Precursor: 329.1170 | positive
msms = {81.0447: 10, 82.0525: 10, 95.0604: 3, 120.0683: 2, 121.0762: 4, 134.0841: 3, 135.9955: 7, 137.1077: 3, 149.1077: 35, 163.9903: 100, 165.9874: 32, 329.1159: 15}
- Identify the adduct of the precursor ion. [M+H]+
- Which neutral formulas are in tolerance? C10H16F4N6S (+1.2 ppm), C14H20N2O5S (+1.3 ppm), C17H17ClN4O (+1.9 ppm); 66 CHNOPSFCl formulas within 10 ppm
- Molecular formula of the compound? C17H17ClN4O
- Propose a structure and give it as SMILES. N#Cc1ccc(Cl)c(C(=O)N2CCC(Cc3ncc[nH]3)CC2)c1
- Which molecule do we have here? 4-chloro-3-{4-[(1H-imidazol-2-yl)methyl]piperidine-1-carbonyl}benzonitrile
- Which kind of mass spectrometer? Bruker timsTOF Pro 2
- Which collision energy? 40 eV
- CCS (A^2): 177.4
